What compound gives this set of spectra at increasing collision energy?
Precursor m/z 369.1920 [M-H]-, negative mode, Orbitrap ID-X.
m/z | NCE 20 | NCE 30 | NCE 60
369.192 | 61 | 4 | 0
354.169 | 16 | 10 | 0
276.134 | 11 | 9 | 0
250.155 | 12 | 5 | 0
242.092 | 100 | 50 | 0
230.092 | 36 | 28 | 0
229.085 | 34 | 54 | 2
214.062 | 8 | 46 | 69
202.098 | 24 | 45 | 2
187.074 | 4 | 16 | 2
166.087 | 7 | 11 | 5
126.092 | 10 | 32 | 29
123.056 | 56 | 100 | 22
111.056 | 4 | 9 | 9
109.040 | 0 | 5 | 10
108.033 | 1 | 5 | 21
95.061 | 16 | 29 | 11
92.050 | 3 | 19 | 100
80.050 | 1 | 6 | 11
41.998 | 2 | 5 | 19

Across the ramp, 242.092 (C13H12N3O2-) is the base peak at the low end and 92.050 (C6H6N-) at the high end.
Q: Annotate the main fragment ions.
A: 354.169 C19H22N4O3-, 276.134 C14H18N3O3-, 242.092 C13H12N3O2-, 230.092 C12H12N3O2-, 229.085 C12H11N3O2-, 214.062 C11H8N3O2-, 202.098 C11H12N3O-, 187.074 C10H9N3O-
Q: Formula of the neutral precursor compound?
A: C20H26N4O3
Q: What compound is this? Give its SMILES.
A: O=C(NCC(=O)Nc1c(C)n(C)n(-c2ccccc2)c1=O)C1CCCCC1
